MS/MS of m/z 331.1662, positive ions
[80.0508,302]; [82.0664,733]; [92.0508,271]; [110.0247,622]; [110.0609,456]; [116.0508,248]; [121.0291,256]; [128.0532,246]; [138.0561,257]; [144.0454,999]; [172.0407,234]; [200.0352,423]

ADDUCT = [M+H]+
FORMULA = C18H22N2O4
SMILES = CCOC(=O)c1cccc(NC(=O)C2(C(=O)NC3CC3)CCC2)c1
INSTRUMENT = Bruker timsTOF Pro 2
COLLISION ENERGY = 60 eV
CCS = 187.3
